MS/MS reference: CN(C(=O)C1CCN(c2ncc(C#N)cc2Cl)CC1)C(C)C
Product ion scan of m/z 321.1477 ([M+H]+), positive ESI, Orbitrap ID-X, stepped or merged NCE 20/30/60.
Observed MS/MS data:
(55.054,6) [C4H7+]
(58.029,8) [C2H4NO+]
(67.054,8) [C5H7+]
(74.096,30) [C4H12N+]
(126.091,6) [C7H12NO+]
(155.001,5)
(166.017,100) [C7H5ClN3+]
(192.033,23) [C9H7ClN3+]
(220.064,37) [C11H11ClN3+]
(248.059,86) [C12H11ClN3O+]
(321.147,42) [C16H22ClN4O+]
